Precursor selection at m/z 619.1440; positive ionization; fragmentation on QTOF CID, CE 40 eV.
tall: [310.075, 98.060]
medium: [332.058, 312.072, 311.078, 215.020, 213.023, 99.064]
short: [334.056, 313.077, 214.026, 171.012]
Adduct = [2M+H]+
Formula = C14H13ClFN3O2
Fragments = 310.075 C14H14ClFN3O2+, 171.012 C7H5ClFN2+, 98.060 C5H8NO+
Smiles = N1C(=O)CCCC1Cc1nc(-c2cccc(Cl)c2F)no1
Name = 6-{[3-(3-chloro-2-fluorophenyl)-1,2,4-oxadiazol-5-yl]methyl}piperidin-2-one
